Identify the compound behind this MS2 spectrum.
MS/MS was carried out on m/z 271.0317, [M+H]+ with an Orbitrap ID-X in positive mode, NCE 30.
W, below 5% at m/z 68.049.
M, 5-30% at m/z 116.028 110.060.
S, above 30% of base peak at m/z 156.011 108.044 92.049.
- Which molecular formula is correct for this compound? C9H10N4O2S2
- Top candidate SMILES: Cc1nnc(NS(=O)(=O)c2ccc(N)cc2)s1
- Any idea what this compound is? sulfamethizole
